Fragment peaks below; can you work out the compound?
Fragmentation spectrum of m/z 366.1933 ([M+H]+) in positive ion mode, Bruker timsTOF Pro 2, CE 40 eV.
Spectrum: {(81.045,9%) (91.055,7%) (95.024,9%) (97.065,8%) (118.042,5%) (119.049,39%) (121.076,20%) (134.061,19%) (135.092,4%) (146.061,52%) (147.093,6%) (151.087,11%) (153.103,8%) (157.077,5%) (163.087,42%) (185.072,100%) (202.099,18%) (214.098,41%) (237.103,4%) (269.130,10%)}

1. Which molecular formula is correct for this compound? C20H23N5O2
2. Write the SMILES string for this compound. O=C(NCC1CCCOC1c1cn[nH]c1)c1cccc(Cn2ccnc2)c1
